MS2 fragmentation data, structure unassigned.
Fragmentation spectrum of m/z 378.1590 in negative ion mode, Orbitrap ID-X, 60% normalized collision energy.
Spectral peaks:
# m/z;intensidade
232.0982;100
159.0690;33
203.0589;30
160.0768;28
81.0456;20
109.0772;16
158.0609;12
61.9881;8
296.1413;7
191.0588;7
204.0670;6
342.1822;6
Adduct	[M+Cl]-
Neutral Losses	ClH (hydrogen chloride) to 342.1822
Formula	C19H25N3O3
Smiles	CCOC(=O)C1=C(C)NC2=C(C(=O)CCC2)C1c1cnn(CC)c1C
